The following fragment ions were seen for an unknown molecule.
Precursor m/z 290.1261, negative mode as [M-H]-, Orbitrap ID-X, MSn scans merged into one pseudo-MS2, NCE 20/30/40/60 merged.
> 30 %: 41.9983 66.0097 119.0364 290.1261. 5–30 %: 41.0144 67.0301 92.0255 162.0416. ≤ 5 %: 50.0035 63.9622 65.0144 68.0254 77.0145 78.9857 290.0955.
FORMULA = C13H17N5O3
SMILES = CCC(CC)(CNC(=O)c1nc2ncccn2n1)C(=O)O
